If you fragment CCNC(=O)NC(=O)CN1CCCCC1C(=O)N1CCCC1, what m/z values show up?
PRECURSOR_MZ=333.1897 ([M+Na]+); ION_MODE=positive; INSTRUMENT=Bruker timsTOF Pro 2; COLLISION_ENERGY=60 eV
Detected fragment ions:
**High (over 30%)** 84.081
**Mid (5 to 30%)** 91.053	98.097	106.064
**Low (up to 5%)** 78.047	91.055	216.154
CCS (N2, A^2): 183.2
